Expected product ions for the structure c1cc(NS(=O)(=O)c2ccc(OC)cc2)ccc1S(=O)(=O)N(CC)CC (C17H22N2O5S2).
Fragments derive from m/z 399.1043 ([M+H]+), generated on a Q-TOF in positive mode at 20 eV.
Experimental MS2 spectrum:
72.081 8
74.097 13
171.012 15
262.054 16
278.048 7
326.016 100
328.013 13
399.106 24
Ion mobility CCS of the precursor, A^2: 196.2
